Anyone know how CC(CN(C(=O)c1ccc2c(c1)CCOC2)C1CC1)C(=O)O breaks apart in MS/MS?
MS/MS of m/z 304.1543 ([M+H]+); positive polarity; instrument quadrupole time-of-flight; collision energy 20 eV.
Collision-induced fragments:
304.154  5
286.143  5
161.060  100
126.092  10
70.065  6
Ion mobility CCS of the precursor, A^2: 171.9
